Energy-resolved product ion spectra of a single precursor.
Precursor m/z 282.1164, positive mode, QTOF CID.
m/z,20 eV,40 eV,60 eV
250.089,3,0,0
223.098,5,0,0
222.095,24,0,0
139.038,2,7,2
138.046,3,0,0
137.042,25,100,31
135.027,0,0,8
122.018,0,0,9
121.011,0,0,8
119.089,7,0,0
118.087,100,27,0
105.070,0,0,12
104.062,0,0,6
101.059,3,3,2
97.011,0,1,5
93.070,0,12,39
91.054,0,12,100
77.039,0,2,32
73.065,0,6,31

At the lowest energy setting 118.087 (C5H12NO2+) is the base peak; at the highest, 91.054 (C7H7+) is.
{"adduct": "[M+H]+", "fragments": "222.095 C12H16NOS+, 137.042 C8H9S+, 118.087 C5H12NO2+, 93.070 C7H9+, 91.054 C7H7+, 77.039 C6H5+, 73.065 C4H9O+", "formula": "C14H19NO3S", "smiles": "CC(C)(NC(=O)CSc1ccc(C)cc1)C(=O)OC"}
